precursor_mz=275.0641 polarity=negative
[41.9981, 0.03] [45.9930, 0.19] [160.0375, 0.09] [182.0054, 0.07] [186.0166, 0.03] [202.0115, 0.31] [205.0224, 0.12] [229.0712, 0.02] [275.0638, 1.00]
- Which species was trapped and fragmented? [M-H]-
- What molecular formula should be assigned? C11H11F3N2O3
- Ion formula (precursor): C11H10F3N2O3-
- Diagnostic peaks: 41.9981 = cyanate
- Classification: Trifluoromethylbenzenes
- Putative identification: flutamide
- Structural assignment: CC(C)C(=O)Nc1ccc([N+](=O)[O-])c(C(F)(F)F)c1
- Instrument: Orbitrap ID-X
- CE: merged NCE 20/45/60
